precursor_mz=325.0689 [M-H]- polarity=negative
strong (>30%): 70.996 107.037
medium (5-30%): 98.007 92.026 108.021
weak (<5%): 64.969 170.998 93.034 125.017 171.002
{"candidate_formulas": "C14H18N2O3S2 (+0.9 ppm), C11H19FN2O4S2 (-2.6 ppm), C9H18F3O7P (+6.0 ppm), C10H20ClN4O2PS (+8.8 ppm); 84 CHNOPSFCl formulas within 10 ppm", "formula": "C14H18N2O3S2", "fragments": "98.007 C4H4NS-, 92.026 C6H4O-, 64.969 HO2S-", "smiles": "Cc1ncsc1CNS(=O)(=O)c1ccc(OC(C)C)cc1", "instrument": "Bruker timsTOF Pro 2", "collision_energy": "60 eV", "ccs": "179.3"}
